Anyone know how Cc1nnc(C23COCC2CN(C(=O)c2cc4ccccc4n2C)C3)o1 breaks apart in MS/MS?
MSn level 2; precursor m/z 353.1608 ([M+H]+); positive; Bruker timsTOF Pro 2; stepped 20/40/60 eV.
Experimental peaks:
strong (>30%): 158.060 [C10H8NO+]
medium (5-30%): 89.039 130.065 [C9H8N+]
